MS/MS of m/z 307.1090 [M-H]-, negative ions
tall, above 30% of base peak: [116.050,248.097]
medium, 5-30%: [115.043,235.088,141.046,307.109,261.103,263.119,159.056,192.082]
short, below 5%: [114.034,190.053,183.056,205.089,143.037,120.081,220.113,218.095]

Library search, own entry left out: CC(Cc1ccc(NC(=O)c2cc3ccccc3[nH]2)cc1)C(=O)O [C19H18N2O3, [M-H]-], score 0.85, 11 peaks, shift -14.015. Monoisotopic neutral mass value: 308.1161. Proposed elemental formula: C18H16N2O3. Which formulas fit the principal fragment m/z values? 248.097 C16H12N2O-; 235.088 C15H11N2O-; 141.046 C9H5N2-; 116.050 C8H6N-; 115.043 C8H5N-. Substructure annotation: carboxylic acid, amide, benzene ring, indole. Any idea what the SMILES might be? O=C(O)CCc1ccc(NC(=O)c2cccc3cc[nH]c23)cc1. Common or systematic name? 3-[4-(1H-indole-7-amido)phenyl]propanoic acid. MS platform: Bruker timsTOF Pro 2. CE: 40 eV. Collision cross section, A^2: 177.9.
